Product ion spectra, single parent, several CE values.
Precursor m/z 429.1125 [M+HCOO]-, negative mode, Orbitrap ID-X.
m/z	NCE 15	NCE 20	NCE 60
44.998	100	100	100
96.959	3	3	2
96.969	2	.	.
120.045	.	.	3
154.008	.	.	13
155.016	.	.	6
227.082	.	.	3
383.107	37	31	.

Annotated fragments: 383.107 C20H19N2O4S-; 154.008 C7H6O2S-
Write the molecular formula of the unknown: C20H20N2O4S
Which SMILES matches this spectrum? Cc1ccc(S(=O)(=O)N(C)c2ccc(C(=O)NCc3ccco3)cc2)cc1
